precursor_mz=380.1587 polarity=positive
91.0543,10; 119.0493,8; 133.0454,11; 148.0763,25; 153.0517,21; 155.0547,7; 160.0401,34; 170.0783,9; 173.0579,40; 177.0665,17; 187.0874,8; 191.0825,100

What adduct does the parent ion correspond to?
[M+H]+
Anyone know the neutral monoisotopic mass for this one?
379.1508
Which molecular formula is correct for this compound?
C19H20F3N3O2
Top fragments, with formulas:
191.0825 C10H11N2O2+, 173.0579 C9H8F3+, 160.0401 C9H6NO2+
Assigned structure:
CNC(=O)c1cccc(CNC(=O)NC(C)c2ccc(C(F)(F)F)cc2)c1
Compound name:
N-methyl-3-[({[(1R)-1-[4-(trifluoromethyl)phenyl]ethyl]carbamoyl}amino)methyl]benzamide
MS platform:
Bruker timsTOF Pro 2
CE:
40 eV
Collision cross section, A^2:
177.6
